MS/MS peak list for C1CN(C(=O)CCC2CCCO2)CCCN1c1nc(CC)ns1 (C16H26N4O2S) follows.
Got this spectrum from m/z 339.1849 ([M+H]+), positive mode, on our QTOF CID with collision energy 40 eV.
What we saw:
strong (>30%): 127.0761 213.1175
medium (5-30%): 81.0706 85.0292 109.0652 141.0487 156.0597 170.0754
